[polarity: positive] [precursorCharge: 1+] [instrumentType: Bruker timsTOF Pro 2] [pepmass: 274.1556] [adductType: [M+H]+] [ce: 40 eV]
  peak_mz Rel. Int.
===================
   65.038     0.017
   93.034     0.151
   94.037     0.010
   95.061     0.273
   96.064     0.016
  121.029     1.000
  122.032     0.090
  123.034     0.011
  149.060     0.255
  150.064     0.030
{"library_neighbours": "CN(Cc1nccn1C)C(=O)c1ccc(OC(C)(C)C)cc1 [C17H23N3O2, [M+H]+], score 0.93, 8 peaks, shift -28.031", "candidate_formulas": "C7H21ClFN7O (+1.1 ppm), C12H20FN3O3 (-2.0 ppm), C15H19N3O2 (+2.2 ppm), C14H24ClNO2 (-4.5 ppm); 12 CHNOPSFCl formulas within 10 ppm", "formula": "C15H19N3O2", "smiles": "CCOc1ccc(C(=O)N(C)Cc2nccn2C)cc1", "name": "4-ethoxy-N-methyl-N-[(1-methyl-1H-imidazol-2-yl)methyl]benzamide"}
